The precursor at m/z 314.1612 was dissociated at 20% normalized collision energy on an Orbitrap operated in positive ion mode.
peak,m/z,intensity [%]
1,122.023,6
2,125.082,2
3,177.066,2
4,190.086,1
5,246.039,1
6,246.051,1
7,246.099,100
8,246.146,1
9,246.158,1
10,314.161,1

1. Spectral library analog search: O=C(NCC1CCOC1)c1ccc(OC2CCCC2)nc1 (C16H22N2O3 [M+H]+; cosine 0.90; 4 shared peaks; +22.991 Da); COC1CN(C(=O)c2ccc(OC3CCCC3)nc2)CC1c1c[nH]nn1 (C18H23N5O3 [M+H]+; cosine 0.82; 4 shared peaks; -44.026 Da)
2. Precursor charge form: [M+H]+
3. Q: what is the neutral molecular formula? C16H19N5O2
4. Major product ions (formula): 246.099 C11H12N5O2+, 122.023 C6H4NO2+
5. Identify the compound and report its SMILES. C1C(n2nccn2)CN1C(=O)c1ccc(OC2CCCC2)nc1
